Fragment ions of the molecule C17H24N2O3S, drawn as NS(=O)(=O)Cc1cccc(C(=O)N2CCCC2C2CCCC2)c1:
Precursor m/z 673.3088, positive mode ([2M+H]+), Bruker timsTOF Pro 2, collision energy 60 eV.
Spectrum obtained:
m/z 337.158 / 100 = C17H25N2O3S+; 119.050 / 72 = C8H7O+; 198.022 / 38 = C8H8NO3S+; 256.170 / 23 = C17H22NO+; 91.055 / 3 = C7H7+.
CCS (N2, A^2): 245.8
